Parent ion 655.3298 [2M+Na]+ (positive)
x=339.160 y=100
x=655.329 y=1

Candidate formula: C17H21FN4O
Instrument: Bruker timsTOF Pro 2
CE: stepped 20/40/60 eV
CCS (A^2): 264.6
